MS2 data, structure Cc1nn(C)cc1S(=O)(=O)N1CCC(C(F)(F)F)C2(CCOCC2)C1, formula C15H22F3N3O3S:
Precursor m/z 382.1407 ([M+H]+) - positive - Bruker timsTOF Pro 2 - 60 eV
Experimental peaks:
159.0228:100 96.0681:46 95.0600:38 178.0837:29 111.0550:22 164.0672:10 91.0544:8 123.0648:8 82.0641:6 81.0437:5 68.0491:4 80.0508:4 97.0768:4 165.0750:3 84.0791:3 190.0824:3
CCS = 185.4
